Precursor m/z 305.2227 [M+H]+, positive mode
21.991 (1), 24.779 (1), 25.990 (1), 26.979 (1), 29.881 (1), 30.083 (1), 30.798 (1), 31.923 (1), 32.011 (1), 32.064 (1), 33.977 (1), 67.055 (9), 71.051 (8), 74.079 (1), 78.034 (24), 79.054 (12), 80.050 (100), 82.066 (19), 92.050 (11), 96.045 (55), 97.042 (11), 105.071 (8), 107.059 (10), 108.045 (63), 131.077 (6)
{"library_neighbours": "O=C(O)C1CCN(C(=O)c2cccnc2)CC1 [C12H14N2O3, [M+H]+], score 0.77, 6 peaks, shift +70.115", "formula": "C18H28N2O2", "smiles": "CC(C)OC1CC(NCc2ccnc(OC3CCCC3)c2)C1", "name": "N-{[2-(cyclopentyloxy)pyridin-4-yl]methyl}-3-(propan-2-yloxy)cyclobutan-1-amine", "instrument": "Bruker timsTOF Pro 2", "collision_energy": "60 eV", "ccs": "192.8"}
